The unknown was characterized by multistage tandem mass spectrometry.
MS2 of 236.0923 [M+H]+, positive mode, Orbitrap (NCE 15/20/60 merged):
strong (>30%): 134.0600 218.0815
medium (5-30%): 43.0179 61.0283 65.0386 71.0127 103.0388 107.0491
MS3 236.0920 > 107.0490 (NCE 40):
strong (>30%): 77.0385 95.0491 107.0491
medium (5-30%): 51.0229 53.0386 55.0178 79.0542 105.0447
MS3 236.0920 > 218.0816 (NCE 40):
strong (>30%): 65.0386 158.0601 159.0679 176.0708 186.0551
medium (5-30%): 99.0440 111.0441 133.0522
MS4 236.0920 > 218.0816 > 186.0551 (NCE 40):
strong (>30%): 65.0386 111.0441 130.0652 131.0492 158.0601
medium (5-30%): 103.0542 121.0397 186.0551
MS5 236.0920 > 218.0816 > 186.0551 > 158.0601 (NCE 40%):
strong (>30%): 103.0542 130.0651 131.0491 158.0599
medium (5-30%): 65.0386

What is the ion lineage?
C12H14NO4+ -(H2O)-> C12H12NO3+ -(CH4O)-> C11H8NO2+ -(CO)-> C10H8NO+
- Determine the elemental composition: C12H13NO4
- Assign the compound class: Phenols / 1-hydroxy-2-unsubstituted benzenoids
- What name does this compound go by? 3-(4-HYDROXYPHENYL)-4,5-DIHYDRO-5-ISOXAZOLE-ACETIC ACID METHYL ESTER
- Candidate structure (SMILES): COC(=O)CC1CC(c2ccc(O)cc2)=NO1
